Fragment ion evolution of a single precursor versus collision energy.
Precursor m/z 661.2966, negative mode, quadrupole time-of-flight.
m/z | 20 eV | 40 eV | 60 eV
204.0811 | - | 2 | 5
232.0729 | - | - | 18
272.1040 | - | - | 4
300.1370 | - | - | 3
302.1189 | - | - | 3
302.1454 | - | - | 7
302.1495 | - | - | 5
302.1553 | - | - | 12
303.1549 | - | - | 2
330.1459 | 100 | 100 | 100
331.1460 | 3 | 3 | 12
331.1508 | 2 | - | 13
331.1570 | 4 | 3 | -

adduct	[2M-H]-
fragments	330.1459 C17H20N3O4-; 232.0729 C11H10N3O3-
formula	C17H21N3O4
smiles	COC1CC(N(C)C(=O)c2cnc3c(c2)NC(=O)CO3)C12CCC2
